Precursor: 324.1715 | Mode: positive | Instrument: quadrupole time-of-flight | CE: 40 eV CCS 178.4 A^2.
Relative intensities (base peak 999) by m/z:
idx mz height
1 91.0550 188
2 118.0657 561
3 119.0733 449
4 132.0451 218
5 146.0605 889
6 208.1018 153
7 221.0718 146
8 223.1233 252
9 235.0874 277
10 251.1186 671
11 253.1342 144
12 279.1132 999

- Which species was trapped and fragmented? [M+H]+
- What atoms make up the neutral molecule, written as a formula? C19H21N3O2
- Common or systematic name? 2-cyclopropyl-N-[5-(ethylcarbamoyl)-2-methylphenyl]pyridine-4-carboxamide
- Elucidated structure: c1(NC(=O)c2ccnc(C3CC3)c2)cc(C(=O)NCC)ccc1C
